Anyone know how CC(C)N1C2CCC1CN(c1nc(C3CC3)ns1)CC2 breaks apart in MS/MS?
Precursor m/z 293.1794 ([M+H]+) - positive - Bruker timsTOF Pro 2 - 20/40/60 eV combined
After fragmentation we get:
{"mzs": [293.180, 126.128, 251.133, 84.081, 234.107, 110.097, 82.065, 100.022, 154.044, 206.076, 127.033, 142.044, 180.060, 124.113, 167.155, 167.065, 81.070, 98.097, 223.102, 152.119],
 "intensities": [100, 11, 10, 7, 7, 7, 6, 4, 4, 4, 4, 3, 3, 2, 2, 2, 2, 2, 2, 2],
 "ann": ["C15H25N4S+", "C8H16N+", "C12H19N4S+", "C5H10N+", "C12H16N3S+", "C7H12N+", "C5H8N+", "", "C6H8N3S+", "C10H12N3S+", "C5H7N2S+", "C5H8N3S+", "C8H10N3S+", "C8H14N+", "C10H19N2+", "C8H11N2S+", "C6H9+", "C6H12N+", "C10H15N4S+", ""]}
